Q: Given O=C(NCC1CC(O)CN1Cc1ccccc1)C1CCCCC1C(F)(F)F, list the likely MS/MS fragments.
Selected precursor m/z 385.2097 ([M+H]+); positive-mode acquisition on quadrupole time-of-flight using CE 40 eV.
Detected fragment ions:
STRONG (>30%) | 91.0547 [C7H7+]
MEDIUM (5-30%) | 172.1125 [C12H14N+], 190.1232 [C12H16NO+], 385.2097 [C20H28F3N2O2+]
WEAK (<5%) | 80.0500 [C5H6N+], 82.0658 [C5H8N+], 131.0668 [C7H9F2+], 151.0735 [C7H10F3+], 367.1997 [C20H26F3N2O+]
